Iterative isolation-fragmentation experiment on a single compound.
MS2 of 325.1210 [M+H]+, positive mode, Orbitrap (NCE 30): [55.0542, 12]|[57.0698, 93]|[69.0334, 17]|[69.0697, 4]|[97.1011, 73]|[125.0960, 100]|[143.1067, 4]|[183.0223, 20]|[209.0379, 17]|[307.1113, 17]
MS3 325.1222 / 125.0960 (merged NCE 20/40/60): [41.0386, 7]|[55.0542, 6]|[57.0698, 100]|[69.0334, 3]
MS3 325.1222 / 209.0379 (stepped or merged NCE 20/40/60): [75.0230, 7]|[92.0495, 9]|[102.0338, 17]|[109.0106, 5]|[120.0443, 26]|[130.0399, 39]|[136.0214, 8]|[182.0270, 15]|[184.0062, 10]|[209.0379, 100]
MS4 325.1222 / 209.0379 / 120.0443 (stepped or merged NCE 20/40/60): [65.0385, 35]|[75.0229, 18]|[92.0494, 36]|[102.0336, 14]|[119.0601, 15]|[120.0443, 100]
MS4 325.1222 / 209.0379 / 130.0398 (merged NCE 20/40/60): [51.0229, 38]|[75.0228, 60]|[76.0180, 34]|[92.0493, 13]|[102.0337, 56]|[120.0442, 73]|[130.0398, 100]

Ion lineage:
C15H21N2O4S+, minus C7H8N2O3S gives C8H13O+
C15H21N2O4S+, minus C6H12O2 gives C9H9N2O2S+
Formula	C15H20N2O4S
Smiles	CC(C)(C)CC(CC(=O)O)NS(=O)(=O)c1ccccc1C#N
